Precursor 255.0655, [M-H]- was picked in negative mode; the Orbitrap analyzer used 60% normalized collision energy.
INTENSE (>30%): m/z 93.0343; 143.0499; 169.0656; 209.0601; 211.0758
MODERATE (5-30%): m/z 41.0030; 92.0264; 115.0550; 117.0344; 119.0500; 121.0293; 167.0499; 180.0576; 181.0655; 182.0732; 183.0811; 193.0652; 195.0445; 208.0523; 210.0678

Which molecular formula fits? C15H12O4. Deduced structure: O=C1OC(c2ccc(O)cc2)Cc2cccc(O)c21. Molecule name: Hydrangenol.
